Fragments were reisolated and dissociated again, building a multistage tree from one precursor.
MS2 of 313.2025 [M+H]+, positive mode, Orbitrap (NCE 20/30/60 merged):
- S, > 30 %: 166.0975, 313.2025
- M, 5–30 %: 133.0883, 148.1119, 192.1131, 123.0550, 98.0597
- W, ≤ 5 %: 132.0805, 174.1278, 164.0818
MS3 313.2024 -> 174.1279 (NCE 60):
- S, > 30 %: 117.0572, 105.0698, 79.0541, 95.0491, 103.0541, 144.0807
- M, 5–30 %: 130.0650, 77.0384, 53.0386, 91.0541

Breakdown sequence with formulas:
C18H25N4O+ -(C6H9N3O)-> C12H16N+
{"formula": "C18H24N4O", "smiles": "c1(=O)nc(N2CCN(c3cc(C)ccc3C)CC2)[nH]c(C)c1C"}
